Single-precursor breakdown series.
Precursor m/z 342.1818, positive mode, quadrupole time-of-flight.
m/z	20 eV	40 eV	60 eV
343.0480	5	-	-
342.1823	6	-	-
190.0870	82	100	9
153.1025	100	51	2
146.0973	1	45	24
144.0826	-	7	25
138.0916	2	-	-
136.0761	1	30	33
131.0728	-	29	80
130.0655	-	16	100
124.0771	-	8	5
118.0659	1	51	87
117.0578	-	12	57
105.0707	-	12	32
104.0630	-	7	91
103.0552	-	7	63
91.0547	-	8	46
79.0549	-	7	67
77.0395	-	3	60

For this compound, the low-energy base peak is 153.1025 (C8H13N2O+) and the high-energy base peak is 130.0655 (C9H8N+).
What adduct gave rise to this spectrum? [M+H]+. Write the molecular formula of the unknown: C19H23N3O3. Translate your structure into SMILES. O=C1OCCN1c1cccc(C(C)NCc2noc3c2CCCC3)c1.
